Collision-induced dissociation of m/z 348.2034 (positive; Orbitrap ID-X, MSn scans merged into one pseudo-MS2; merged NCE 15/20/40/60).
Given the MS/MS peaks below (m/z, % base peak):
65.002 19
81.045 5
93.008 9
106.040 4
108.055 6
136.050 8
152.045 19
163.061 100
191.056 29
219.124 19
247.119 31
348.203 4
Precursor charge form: [M+H]+
Which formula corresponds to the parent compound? C17H25N5O3
Annotated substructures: amide, pyrazole
Structure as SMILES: Cc1nn(CC(=O)NCC2CCCO2)c(=O)c2c1cnn2C(C)(C)C
